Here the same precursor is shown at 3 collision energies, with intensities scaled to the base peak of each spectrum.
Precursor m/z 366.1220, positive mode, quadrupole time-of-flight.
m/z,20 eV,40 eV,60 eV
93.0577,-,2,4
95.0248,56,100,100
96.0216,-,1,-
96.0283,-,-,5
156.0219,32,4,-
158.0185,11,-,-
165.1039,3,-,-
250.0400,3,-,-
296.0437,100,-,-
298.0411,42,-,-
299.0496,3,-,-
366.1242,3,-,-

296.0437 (C12H11ClN3O4+) dominates at low energy and 95.0248 (C4H3N2O+) at high energy.
Adduct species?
[M+H]+
Which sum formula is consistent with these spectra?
C17H20ClN3O4
Structure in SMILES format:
CCC(CC)n1nccc1C(=O)Nc1ccc(OCC(=O)O)c(Cl)c1
